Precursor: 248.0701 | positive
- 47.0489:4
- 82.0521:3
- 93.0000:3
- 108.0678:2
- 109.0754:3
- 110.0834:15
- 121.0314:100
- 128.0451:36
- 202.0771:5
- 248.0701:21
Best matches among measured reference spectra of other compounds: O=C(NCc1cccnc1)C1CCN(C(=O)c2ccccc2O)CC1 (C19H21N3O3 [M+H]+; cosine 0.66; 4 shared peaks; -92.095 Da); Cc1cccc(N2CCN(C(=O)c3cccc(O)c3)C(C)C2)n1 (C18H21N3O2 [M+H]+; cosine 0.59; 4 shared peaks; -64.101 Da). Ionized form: [M+H]+. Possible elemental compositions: C8H13N3O4S (+0.6 ppm), C11H10ClN5 (+1.4 ppm), C16H9NO2 (-2.0 ppm), C7H11FN5O2P (-2.5 ppm); 13 CHNOPSFCl formulas within 5 ppm. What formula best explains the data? C8H13N3O4S. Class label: Azoles / Imidazoles. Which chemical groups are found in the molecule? sulfone, nitro, imidazole. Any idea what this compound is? tinidazole. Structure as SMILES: CCS(=O)(=O)CCn1c([N+](=O)[O-])cnc1C. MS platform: Orbitrap ID-X. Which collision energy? NCE 30.
